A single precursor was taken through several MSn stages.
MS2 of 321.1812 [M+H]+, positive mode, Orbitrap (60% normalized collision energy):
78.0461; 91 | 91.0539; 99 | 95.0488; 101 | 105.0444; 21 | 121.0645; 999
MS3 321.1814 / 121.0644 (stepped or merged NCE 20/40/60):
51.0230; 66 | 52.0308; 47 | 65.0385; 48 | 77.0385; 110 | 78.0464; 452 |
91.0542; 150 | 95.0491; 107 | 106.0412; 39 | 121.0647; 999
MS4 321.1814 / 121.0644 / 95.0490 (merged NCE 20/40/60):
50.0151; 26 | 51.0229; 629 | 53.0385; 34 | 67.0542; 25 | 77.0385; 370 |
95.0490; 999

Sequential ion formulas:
C17H25N2O4+, minus C9H16N2O3 gives C8H9O+, minus C2H2 gives C6H7O+
1. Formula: C17H24N2O4
2. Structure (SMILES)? COc1ccc(COCC(=O)N2CCCC2C(=O)N(C)C)cc1
